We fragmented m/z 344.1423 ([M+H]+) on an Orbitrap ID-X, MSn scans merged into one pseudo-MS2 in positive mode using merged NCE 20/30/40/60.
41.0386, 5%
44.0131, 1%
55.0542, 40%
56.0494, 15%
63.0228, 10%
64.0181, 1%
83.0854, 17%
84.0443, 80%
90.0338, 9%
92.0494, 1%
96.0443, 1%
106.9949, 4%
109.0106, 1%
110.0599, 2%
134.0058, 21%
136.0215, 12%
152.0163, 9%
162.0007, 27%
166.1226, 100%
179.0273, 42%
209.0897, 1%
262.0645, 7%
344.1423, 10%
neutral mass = 343.1354
formula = C18H21N3O2S
fragments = 179.0273 C8H7N2OS+, 166.1226 C10H16NO+, 84.0443 C4H6NO+
groups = amide; lactam; pyridine; thiophene
name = N-(1-cyclohexyl-5-oxopyrrolidin-3-yl)thieno[3,2-b]pyridine-6-carboxamide
smiles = O=C1CC(NC(=O)c2cnc3ccsc3c2)CN1C1CCCCC1
